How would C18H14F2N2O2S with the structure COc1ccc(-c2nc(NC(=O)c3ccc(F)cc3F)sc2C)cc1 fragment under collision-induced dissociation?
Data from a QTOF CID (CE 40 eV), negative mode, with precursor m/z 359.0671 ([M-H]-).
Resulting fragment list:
ion at 181.0214, 100 | ion at 93.0144, 38 C6H2F- | ion at 113.0213, 37 C6H3F2- | ion at 323.0291, 6 C17H8FN2O2S- | ion at 161.0162, 3
CCS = 188.9
